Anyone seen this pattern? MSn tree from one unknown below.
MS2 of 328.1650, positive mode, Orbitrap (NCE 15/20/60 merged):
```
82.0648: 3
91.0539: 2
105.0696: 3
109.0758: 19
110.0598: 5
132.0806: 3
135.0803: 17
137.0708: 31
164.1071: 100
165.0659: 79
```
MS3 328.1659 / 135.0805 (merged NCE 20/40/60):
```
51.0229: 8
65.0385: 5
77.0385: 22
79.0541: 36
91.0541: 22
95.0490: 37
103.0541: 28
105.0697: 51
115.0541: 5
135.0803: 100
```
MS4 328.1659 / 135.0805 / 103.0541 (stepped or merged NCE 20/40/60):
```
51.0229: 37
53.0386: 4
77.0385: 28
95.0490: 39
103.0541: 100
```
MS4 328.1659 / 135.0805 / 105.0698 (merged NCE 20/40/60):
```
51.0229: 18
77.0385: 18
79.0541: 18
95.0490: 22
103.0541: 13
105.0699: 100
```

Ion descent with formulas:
C18H22N3O3+, minus C9H11N3O2 gives C9H11O+, minus CH4O gives C8H7+
C18H22N3O3+, minus C9H11N3O2 gives C9H11O+, minus CH2O gives C8H9+
Question: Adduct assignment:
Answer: [M+H]+
Question: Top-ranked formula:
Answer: C18H21N3O3
Question: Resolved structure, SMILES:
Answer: COc1cccc2c1CCN(C(=O)Nc1c(C)ccn(C)c1=O)C2
